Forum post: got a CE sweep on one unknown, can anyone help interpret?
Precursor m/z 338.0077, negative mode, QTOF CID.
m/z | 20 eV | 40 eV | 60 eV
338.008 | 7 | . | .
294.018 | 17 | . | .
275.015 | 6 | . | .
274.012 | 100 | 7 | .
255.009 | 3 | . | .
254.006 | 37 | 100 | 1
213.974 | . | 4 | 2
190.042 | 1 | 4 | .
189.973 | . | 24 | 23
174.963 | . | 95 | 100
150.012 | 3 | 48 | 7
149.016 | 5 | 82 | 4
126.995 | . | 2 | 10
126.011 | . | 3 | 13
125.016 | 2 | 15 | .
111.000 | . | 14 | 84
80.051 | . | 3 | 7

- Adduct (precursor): [M-H]-
- Assign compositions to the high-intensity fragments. 294.018 C11H11ClF2NO2S-, 189.973 C6H5ClNO2S-, 126.995 C6H4ClO-, 111.000 C6H4Cl-
- Empirical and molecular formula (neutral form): C12H12ClF2NO4S
- What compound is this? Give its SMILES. CC1(NS(=O)(=O)c2cc(Cl)ccc2C(=O)O)CC(F)(F)C1
